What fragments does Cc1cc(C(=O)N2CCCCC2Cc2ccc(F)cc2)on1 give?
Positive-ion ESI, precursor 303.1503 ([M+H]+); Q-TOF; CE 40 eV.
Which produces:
82.0299 [13]
109.0457 [100]
110.0244 [54]
115.0550 [5]
127.0511 [4]
135.0612 [26]
139.0510 [4]
149.0769 [4]
